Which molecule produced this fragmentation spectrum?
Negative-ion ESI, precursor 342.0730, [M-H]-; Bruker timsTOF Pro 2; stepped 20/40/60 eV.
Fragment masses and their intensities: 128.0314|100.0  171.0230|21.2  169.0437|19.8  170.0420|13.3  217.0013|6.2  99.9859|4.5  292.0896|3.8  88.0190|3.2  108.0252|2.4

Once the [M-H]- adduct is accounted for, M = 342.0730 + 1.0073 = 343.0803 Da.
Taking C14H15F2N3O3S from the 91 candidates at 10 ppm (+0.2 ppm error, RDBE 8).
Annotated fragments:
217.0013 C8H5F2NO2S-, loss of C6H9N2O
171.0230 C6H7N2O2S-, loss of C8H7F2NO
170.0420 C8H6F2NO-, loss of C6H8N2O2S
169.0437 C7H9N2OS-, loss of C7H5F2NO2
128.0314 C6H4F2N-, loss of C8H10N2O3S
Putative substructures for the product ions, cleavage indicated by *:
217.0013 *S(=O)CC(=O)Nc1ccc(F)c(F)c1
171.0230 *S(=O)Cc1nc(C(C)C)no1
170.0420 *CC(=O)Nc1ccc(F)c(F)c1
128.0314 *Nc1ccc(F)c(F)c1
This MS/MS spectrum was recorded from CC(C)c1noc(CS(=O)CC(=O)Nc2ccc(F)c(F)c2)n1, which has the formula C14H15F2N3O3S.
Can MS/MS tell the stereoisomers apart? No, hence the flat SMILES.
